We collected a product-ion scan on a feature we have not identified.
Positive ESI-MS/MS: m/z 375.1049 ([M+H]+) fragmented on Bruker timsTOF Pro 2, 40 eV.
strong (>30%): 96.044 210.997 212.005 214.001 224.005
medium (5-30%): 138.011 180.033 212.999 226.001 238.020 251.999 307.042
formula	C18H19ClN4OS
groups	thioether, benzene ring, aryl chloride
smiles	Cc1cc(CSc2nnc(-c3ccccc3Cl)n2C2CCCC2)on1
